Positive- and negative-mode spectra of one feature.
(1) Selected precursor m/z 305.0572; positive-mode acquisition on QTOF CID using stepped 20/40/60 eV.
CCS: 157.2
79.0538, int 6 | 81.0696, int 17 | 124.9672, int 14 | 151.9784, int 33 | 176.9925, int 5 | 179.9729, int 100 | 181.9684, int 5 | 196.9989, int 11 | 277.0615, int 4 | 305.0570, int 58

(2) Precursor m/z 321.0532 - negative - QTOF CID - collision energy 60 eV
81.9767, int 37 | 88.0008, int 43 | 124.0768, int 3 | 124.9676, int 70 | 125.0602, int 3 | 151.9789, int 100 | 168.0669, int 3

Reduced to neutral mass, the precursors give 322.0605 from 305.0572 as [M+H-H2O]+, 322.0605 from 321.0532 as [M-H]-.
1. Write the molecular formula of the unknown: C12H13F3N2O3S
2. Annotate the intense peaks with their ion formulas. from the [M-H]- precursor, 151.9789 C4HF3NS-
3. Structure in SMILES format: O=C(NC1CCC(C(=O)O)CC1)c1ncsc1C(F)(F)F
